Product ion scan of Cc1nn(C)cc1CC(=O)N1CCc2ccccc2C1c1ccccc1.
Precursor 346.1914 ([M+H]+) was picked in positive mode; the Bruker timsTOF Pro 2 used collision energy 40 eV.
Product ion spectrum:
-----
[346.1917,83] <C22H24N3O+>
[210.1279,76] <C15H16N+>
[193.1017,134] <C15H13+>
[181.1010,22] <C14H13+>
[178.0781,52] <C14H10+>
[166.0974,39] <C8H12N3O+>
[137.0714,145] <C7H9N2O+>
[132.0811,112] <C9H10N+>
[115.0546,74] <C9H7+>
[109.0764,999] <C6H9N2+>
[91.0544,85] <C7H7+>
[68.0494,25] <C4H6N+>
-----
